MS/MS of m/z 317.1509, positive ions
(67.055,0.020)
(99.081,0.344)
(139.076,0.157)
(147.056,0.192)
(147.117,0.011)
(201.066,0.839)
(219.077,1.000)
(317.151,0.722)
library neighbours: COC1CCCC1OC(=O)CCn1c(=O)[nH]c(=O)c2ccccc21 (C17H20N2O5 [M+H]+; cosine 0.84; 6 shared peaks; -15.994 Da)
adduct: [M+H]+
neutral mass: 316.1423
formula: C17H20N2O4
fragments: 219.077 C11H11N2O3+, 201.066 C11H9N2O2+, 147.056 C8H7N2O+, 139.076 C8H11O2+, 99.081 C6H11O+
groups: ester; methoxy; benzene ring; pyrimidine
smiles: COC1CCCC1OC(=O)CCn1cnc2ccccc2c1=O
name: 2-methoxycyclopentyl 3-(4-oxo-3,4-dihydroquinazolin-3-yl)propanoate
instrument: Bruker timsTOF Pro 2
collision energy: 20 eV
ccs: 172.7
